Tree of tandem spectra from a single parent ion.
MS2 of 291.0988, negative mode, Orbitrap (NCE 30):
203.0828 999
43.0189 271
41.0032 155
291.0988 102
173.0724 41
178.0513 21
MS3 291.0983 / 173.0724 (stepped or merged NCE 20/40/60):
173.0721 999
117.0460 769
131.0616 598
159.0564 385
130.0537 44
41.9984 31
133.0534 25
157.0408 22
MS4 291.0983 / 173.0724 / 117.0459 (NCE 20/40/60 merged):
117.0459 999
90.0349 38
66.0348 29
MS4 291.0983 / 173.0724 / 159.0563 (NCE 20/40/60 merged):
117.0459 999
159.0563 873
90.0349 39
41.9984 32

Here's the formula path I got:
C14H15N2O5-, minus C4H6O4 gives C10H9N2O-, minus C3H4O gives C7H5N2-
C14H15N2O5-, minus C4H6O4 gives C10H9N2O-, minus CH2 gives C9H7N2O-
- Which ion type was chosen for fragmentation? [M-H]-
- Proposed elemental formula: C14H16N2O5
- Annotation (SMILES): C1CN(C(=O)c2ccc(NC(C)=O)cc2)CC(C(=O)O)O1
